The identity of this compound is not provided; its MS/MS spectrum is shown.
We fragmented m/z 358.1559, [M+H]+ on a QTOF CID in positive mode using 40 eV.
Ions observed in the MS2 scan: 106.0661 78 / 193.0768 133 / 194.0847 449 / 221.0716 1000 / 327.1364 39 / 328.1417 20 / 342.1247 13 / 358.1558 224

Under [M+H]+, neutral M equals 358.1559 - 1.0073 = 357.1486 Da.
Elemental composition C22H19N3O2 (+2.5 ppm, RDBE 15), picked from 68 formulas within 10 ppm.
Sub-formulas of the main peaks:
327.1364 C21H17N3O+, loss of CH3O
221.0716 C14H9N2O+, loss of C8H11NO
194.0847 C13H10N2+, loss of C9H10NO2
193.0768 C13H9N2+, loss of C9H11NO2
106.0661 C7H8N+, loss of C15H12N2O2
The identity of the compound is COCc1ccc(NC(=O)c2ccc(-n3cnc4ccccc43)cc2)cc1, formula C22H19N3O2.
